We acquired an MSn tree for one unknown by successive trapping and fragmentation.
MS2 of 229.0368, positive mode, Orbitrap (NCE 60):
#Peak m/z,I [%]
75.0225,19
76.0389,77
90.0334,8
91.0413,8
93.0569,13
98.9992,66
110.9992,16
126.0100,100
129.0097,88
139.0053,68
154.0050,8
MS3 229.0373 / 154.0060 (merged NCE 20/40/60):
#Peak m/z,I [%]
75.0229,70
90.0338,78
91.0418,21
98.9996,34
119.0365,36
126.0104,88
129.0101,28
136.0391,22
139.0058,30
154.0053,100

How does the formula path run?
C9H10ClN2O3+, minus C2H5NO2 gives C7H5ClNO+
1. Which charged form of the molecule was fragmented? [M+H]+
2. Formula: C9H9ClN2O3
3. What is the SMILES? Clc1cccc(NC(=O)NCC(=O)O)c1
